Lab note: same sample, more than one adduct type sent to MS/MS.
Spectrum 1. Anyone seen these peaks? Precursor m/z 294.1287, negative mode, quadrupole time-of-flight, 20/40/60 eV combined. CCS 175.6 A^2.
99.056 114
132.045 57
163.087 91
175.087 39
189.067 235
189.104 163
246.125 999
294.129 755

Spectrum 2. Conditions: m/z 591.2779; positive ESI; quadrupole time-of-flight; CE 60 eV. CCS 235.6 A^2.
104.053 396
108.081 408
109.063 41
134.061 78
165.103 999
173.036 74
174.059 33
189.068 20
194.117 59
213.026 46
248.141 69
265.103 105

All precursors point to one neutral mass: 295.1360 from 294.1287 as [M-H]-, 295.1353 from 591.2779 as [2M+H]+.
FORMULA: C14H21N3O2S
FRAGMENTS: from the [2M+H]+ precursor, 173.036 C9H5N2O2+; 165.103 C9H13N2O+; 134.061 C8H8NO+; 108.081 C7H10N+; 104.053 C4H10NS+
SMILES: N(C(=O)C(N)CCSC)c1cc(C(=O)NC)ccc1C
